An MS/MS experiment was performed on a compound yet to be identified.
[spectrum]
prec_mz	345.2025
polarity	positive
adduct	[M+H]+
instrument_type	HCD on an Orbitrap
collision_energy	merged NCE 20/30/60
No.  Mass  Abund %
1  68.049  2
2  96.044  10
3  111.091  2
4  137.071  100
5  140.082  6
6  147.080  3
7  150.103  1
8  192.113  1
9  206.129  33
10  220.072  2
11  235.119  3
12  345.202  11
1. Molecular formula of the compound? C17H24N6O2
2. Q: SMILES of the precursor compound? Cc1nn(C)c(C)c1C(=O)N1CCC(Oc2ccc(N(C)C)nn2)C1
